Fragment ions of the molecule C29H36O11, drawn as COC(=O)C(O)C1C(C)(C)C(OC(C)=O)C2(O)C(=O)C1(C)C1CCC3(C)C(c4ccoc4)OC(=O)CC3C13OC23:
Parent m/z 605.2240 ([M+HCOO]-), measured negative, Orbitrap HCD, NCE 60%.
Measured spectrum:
big peaks (> 30 %): 44.9978 / 59.0135 / 95.0500 / 173.0965 / 189.0916
mid-size peaks (5–30 %): 109.0292 / 111.0446 / 121.0656 / 123.0816 / 133.0657 / 149.0970 / 155.0709 / 161.0968 / 175.0756 / 191.1074 / 257.0815
